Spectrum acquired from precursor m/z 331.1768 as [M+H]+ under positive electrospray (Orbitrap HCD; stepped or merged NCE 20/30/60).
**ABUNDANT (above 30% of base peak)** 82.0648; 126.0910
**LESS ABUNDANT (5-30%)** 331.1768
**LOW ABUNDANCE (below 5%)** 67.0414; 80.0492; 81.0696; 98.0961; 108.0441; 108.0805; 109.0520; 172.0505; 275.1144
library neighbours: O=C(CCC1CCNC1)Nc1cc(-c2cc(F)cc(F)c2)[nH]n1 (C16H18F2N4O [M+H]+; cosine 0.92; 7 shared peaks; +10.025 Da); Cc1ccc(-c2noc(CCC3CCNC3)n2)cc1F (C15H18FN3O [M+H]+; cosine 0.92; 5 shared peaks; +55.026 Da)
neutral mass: 330.1692
candidate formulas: C17H22N4O3 (+1.0 ppm), C10H22N10OS (-1.1 ppm), C16H27ClN2O3 (-4.5 ppm), C12H22F4N4O2 (+5.0 ppm); 20 CHNOPSFCl formulas within 5 ppm
formula: C17H22N4O3
precursor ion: C17H23N4O3+
groups: amide; secondary amine; benzene ring; pyrrolidine
smiles: C(Oc1ccc(NC(=O)CCC2CCNC2)cc1)c1nc(C)no1
name: N-{4-[(3-methyl-1,2,4-oxadiazol-5-yl)methoxy]phenyl}-3-(pyrrolidin-3-yl)propanamide
